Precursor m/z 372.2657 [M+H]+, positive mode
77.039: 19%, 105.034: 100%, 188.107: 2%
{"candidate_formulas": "C22H33N3O2 (+3.1 ppm), C11H33N9O5 (-5.5 ppm), C19H34F5N (-7.3 ppm), C20H32F3N3 (+9.7 ppm); 22 CHNOPSFCl formulas within 10 ppm", "formula": "C22H33N3O2", "fragments": "105.034 C7H5O+, 77.039 C6H5+", "diagnostic_ions": "105.034 = benzoyl; 77.039 = phenyl", "smiles": "C1CN(C(=O)C2CCCCN2C(=O)c2ccccc2)CCC1CCN(C)C", "instrument": "Bruker timsTOF Pro 2", "collision_energy": "60 eV", "ccs": "186.2"}
